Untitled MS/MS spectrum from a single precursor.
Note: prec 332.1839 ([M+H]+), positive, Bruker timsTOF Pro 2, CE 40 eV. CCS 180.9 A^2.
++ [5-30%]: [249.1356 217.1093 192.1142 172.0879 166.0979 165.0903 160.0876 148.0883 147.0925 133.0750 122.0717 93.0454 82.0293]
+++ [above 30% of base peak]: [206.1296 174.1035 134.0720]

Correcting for [M+H]+, the parent compound comes out at 332.1839 - 1.0073 = 331.1766 Da.
A 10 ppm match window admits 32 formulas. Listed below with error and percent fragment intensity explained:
C15H21N7O2 +2.9 ppm, 100%
C19H25NO4 -5.2 ppm, 97%
C17H30ClNOS +8.9 ppm, 86%
C16H30NO2PS +9.5 ppm, 86%
The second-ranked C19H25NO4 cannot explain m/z 93.0454, whereas C15H21N7O2 assigns it as C5H5N2+.
Fragment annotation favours C15H21N7O2, with a +2.9 ppm error and RDBE of 9.
Which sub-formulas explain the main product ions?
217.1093 C11H13N4O+, loss of C4H9N3O
206.1296 C11H16N3O+, loss of C4H6N4O
174.1035 C10H12N3+, loss of C5H10N4O2
172.0879 C10H10N3+, loss of C5H12N4O2
160.0876 C9H10N3+, loss of C6H12N4O2
134.0720 C7H8N3+, loss of C8H14N4O2
82.0293 C4H4NO+, loss of C11H18N6O
Fragment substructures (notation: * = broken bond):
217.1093 *C(=O)NCC1CC(*)CN1c1cc(C)ncn1
206.1296 *CC1CC(OC)CN1c1cc(C)ncn1
174.1035 *CC1CC(*)CN1c1cc(C)ncn1
172.0879 *CC1CC(*)CN1c1cc(C)ncn1
Formula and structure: C15H21N7O2; COC1CC(CNC(=O)c2cnnn2C)N(c2cc(C)ncn2)C1
